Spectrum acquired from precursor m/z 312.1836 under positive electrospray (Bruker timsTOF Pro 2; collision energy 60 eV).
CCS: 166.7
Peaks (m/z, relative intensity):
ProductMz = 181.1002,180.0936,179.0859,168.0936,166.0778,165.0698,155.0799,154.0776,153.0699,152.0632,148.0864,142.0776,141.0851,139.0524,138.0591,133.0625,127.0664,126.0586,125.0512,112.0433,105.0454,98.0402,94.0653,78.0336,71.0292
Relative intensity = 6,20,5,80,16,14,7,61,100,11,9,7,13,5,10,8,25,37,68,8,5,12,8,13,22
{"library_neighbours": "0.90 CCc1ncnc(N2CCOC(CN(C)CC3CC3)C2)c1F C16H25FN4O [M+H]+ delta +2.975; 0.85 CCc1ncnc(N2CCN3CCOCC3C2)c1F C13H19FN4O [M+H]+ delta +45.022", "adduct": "[M+H]+", "formula": "C14H22FN5O2", "fragments": "168.0936 C8H11FN3+, 154.0776 C7H9FN3+, 125.0512 C6H6FN2+", "smiles": "CCc1ncnc(N2CCOC(CN(C)CC(N)=O)C2)c1F", "name": "2-({[4-(6-ethyl-5-fluoropyrimidin-4-yl)morpholin-2-yl]methyl}(methyl)amino)acetamide"}
